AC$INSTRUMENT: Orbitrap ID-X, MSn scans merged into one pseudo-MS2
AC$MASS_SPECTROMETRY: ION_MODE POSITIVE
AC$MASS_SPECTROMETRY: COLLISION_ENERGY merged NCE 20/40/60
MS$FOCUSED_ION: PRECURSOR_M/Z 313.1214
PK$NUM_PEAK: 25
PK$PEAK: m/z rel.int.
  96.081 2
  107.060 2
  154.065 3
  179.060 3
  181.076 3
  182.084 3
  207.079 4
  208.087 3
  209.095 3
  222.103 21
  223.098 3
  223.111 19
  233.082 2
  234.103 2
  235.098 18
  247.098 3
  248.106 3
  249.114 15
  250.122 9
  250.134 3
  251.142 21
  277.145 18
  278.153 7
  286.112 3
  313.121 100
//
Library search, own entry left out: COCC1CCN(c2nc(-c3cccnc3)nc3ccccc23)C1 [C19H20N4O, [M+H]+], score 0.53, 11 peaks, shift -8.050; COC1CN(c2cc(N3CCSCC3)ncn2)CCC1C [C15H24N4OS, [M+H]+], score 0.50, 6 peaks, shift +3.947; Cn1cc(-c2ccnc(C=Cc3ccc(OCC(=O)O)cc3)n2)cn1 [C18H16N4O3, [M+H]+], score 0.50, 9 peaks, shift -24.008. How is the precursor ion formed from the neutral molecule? [M+H]+. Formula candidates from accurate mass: C17H17ClN4 (-0.2 ppm), C9H18ClF5N4 (+0.3 ppm), C17H16F4O (+1.3 ppm), C8H21N6O3PS (+2.5 ppm), C15H21FN2S2 (+3.5 ppm); 25 CHNOPSFCl formulas within 5 ppm. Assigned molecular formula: C17H17ClN4. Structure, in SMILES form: Cc1cc(N2CCCC2)n2ncc(-c3ccccc3Cl)c2n1.
